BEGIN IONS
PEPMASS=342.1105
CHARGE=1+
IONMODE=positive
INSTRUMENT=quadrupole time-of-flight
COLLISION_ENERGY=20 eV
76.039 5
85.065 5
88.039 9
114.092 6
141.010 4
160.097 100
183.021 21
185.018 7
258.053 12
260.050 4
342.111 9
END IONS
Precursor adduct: [M+H]+. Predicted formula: C16H20ClNO5. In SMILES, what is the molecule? O=C(O)CN(C(=O)CCOc1ccc(Cl)cc1)C1CCOCC1.
